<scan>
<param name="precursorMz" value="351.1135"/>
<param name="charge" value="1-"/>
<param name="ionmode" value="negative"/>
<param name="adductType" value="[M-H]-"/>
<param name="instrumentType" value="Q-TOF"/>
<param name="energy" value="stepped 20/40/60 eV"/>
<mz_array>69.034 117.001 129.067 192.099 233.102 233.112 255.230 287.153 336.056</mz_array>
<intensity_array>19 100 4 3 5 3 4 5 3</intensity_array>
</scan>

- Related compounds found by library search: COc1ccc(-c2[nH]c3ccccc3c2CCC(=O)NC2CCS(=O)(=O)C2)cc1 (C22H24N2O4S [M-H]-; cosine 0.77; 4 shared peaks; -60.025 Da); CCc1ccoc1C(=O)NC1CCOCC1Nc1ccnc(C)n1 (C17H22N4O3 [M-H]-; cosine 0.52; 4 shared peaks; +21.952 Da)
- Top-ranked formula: C15H20N4O4S
- Write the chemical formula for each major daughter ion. 287.153 C15H19N4O2-, 117.001 C4H5O2S-, 69.034 C4H5O-
- Compound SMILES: COCCN(Cc1nc(-c2cccnc2)no1)C1CCS(=O)(=O)C1
